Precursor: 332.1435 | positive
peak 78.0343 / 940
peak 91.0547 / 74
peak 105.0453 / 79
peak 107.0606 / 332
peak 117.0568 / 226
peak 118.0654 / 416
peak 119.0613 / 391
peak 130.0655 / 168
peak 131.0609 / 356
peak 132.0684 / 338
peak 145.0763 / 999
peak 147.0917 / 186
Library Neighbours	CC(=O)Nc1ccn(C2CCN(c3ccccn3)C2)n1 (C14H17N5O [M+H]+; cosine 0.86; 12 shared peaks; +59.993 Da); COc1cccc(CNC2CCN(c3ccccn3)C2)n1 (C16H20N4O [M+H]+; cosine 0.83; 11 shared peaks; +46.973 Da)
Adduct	[M+H]+
Candidate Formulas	C15H15F2N7 (+1.6 ppm), C17H21N3O2S (+2.3 ppm), C14H25ClF3NS (+4.2 ppm), C11H23F2N3O4S (-4.6 ppm), C8H20F2N7O3P (+8.7 ppm); 55 CHNOPSFCl formulas within 10 ppm
Formula	C15H15F2N7
Precursor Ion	C15H16F2N7+
Fragments	145.0763 C9H9N2+; 131.0609 C8H7N2+; 119.0613 C7H7N2+; 118.0654 C8H8N+; 78.0343 C5H4N+
Rdbe	11
Smiles	FC(F)c1nnc2ccc(NC3CCN(c4ccccn4)C3)nn12
Name	N-[3-(difluoromethyl)-[1,2,4]triazolo[4,3-b]pyridazin-6-yl]-1-(pyridin-2-yl)pyrrolidin-3-amine
Instrument	Bruker timsTOF Pro 2
Collision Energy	60 eV
Ccs	171.3
